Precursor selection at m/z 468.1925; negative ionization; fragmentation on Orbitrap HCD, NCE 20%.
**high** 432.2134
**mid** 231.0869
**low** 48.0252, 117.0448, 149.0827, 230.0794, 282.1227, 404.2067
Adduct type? [M+Cl]-. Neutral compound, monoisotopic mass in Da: 433.2226. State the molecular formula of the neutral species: C23H27N7O2. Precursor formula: C23H27ClN7O2-. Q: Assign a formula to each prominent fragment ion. 432.2134 C23H26N7O2-. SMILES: CCC(=O)NNC(=O)c1ccc(-n2nnnc2C2(Nc3ccccc3)CCCCC2)cc1.
